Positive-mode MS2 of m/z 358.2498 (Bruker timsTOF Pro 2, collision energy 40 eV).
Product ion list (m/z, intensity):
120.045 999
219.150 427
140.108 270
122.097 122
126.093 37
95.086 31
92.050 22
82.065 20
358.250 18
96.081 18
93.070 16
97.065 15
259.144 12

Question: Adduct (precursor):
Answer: [M+H]+
Question: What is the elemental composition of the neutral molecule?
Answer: C21H31N3O2
Question: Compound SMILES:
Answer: O=C(CCC1CCNCC1)Nc1ccc(C(=O)N2CCCCCC2)cc1
